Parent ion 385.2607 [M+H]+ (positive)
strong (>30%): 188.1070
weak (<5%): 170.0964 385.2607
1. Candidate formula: C22H32N4O2
2. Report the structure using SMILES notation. Cc1ccc(N2CCCC2)c(C(=O)NC2CCN(C3CCN(C)C3=O)CC2)c1
3. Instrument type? Orbitrap ID-X
4. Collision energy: NCE 30
